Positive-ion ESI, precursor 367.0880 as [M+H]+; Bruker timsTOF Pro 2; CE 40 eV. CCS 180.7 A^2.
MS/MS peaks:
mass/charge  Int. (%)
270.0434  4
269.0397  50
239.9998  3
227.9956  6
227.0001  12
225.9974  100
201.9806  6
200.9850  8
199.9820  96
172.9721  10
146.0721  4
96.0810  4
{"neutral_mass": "366.0804", "formula": "C14H19BrN6O", "fragments": "269.0397 C10H14BrN4+; 225.9974 C8H9BrN3+; 199.9820 C6H7BrN3+", "smiles": "CCc1noc(C(C)N2CCN(c3ncncc3Br)CC2)n1"}
